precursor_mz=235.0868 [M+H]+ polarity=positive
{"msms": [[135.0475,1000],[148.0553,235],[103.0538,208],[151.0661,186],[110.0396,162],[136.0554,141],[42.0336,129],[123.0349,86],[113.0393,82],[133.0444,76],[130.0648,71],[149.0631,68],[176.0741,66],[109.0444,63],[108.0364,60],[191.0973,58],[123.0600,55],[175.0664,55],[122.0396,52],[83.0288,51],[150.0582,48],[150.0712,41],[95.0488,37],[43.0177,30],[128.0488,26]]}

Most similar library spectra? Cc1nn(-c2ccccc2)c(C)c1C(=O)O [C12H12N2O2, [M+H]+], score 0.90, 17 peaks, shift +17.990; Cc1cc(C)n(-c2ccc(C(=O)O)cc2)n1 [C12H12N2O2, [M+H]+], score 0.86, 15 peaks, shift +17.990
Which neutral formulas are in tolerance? C7H12ClFN6 (-0.3 ppm), C15H10N2O (+0.9 ppm), C9H15ClF4 (-1.4 ppm), C12H11FN2O2 (-4.0 ppm); 6 CHNOPSFCl formulas within 5 ppm
Neutral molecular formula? C12H11FN2O2
What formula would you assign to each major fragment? 191.0973 C11H12FN2+; 176.0741 C10H9FN2+; 175.0664 C10H8FN2+; 109.0444 C7H6F+
Structure, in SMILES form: Cc1nn(-c2ccc(F)cc2)c(C)c1C(=O)O
MS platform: Orbitrap ID-X
Collision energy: NCE 60%
